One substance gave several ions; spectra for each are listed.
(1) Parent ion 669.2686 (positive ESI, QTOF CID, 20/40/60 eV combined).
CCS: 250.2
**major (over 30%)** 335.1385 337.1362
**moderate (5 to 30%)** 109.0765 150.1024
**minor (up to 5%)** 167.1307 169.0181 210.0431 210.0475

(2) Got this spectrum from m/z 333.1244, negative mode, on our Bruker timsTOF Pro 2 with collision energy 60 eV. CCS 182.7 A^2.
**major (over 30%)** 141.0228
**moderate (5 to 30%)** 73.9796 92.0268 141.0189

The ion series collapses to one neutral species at 334.1307 from 669.2686 as [2M+H]+, 334.1317 from 333.1244 as [M-H]-.
Q: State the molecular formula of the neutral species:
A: C15H19ClN6O
Q: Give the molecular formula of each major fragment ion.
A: from the [M-H]- precursor, 141.0228 C6H6ClN2-
Q: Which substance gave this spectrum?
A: rac-(3R,4S)-1-(4-chloro-3-cyclopropyl-1H-pyrazole-5-carbonyl)-4-(1-methyl-1H-imidazol-5-yl)pyrrolidin-3-amine
Q: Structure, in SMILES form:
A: n1cc(C2CN(C(=O)c3[nH]nc(C4CC4)c3Cl)CC2N)n(C)c1
